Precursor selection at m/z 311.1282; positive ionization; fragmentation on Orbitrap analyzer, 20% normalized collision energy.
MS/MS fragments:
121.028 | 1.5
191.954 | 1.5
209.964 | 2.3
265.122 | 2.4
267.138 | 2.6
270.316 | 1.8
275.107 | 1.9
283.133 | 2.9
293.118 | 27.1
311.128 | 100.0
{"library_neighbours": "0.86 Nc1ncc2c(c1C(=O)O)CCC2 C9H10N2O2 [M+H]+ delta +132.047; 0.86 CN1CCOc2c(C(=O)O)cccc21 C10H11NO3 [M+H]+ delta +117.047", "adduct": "[M+H-H2O]+", "formula": "C19H20O5", "fragments": "293.118 C19H17O3+", "name": "Panglimycin C", "smiles": "OC12CCC3=C(C(=O)CC(C)C3)C1C(=O)c1cccc(O)c1C2O"}
